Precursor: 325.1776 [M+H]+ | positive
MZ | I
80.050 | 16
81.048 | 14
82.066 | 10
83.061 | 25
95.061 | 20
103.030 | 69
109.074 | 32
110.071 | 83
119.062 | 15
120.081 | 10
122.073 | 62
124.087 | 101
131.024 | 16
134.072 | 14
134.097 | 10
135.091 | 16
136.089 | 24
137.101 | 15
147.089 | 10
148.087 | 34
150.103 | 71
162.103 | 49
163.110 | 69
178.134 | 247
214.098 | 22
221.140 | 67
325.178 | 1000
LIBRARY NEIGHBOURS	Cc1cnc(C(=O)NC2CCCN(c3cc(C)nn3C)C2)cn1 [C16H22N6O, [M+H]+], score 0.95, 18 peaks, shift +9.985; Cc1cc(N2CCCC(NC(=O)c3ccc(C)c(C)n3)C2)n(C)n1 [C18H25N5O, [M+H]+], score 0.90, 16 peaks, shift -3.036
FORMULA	C17H20N6O
FRAGMENTS	221.140 C11H17N4O+, 178.134 C10H16N3+, 162.103 C9H12N3+, 150.103 C8H12N3+, 124.087 C6H10N3+, 122.073 C6H8N3+, 110.071 C5H8N3+, 103.030 C6H3N2+
SMILES	Cc1cc(N2CCCC(NC(=O)c3cc(C#N)ccn3)C2)n(C)n1
NAME	4-cyano-N-[1-(1,3-dimethyl-1H-pyrazol-5-yl)piperidin-3-yl]pyridine-2-carboxamide
INSTRUMENT	Bruker timsTOF Pro 2
COLLISION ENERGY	stepped 20/40/60 eV
CCS	183.7
